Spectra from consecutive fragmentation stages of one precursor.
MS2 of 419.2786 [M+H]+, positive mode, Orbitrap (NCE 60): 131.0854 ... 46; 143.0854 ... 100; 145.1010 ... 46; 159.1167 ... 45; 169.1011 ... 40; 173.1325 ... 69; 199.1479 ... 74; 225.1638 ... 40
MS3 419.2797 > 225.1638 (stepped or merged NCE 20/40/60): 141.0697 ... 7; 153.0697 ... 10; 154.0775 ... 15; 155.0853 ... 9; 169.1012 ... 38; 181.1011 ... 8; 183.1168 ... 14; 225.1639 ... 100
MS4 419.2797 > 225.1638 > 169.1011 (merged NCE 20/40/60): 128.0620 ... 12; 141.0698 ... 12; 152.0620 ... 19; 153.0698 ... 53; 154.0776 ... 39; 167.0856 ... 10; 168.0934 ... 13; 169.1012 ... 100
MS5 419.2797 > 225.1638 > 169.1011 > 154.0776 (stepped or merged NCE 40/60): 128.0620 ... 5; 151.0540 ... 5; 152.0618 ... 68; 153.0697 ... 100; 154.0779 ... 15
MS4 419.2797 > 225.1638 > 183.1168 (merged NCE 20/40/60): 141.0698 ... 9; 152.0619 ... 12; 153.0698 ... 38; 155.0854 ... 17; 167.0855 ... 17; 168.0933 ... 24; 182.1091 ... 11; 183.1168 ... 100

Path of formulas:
C25H39O5+ -(C8H18O5)-> C17H21+ -(C4H8)-> C13H13+ -(CH3)-> C12H10+
C25H39O5+ -(C8H18O5)-> C17H21+ -(C3H6)-> C14H15+
{"formula": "C25H38O5", "smiles": "CCC(C)(C)C(=O)OC1CC(C)C=C2C=CC(C)C(CCC3CC(O)CC(=O)O3)C21", "name": "simvastatin", "reported_from": "Neosartorya udagawae, Aspergillus udagawae"}
